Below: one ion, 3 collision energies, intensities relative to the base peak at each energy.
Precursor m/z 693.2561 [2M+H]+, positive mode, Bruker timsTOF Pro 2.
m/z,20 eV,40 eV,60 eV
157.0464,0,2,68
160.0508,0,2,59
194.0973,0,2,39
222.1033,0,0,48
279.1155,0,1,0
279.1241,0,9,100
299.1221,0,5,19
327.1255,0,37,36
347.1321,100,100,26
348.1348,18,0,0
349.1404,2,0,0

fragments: 327.1255 C17H16FN4O2+, 279.1241 C16H15N4O+, 160.0508 C8H6N3O+, 157.0464 C8H7F2O+
formula: C17H16F2N4O2
smiles: CN(Cc1cccc(OC(F)F)c1)C(=O)c1ccc2c(c1)nnn2C
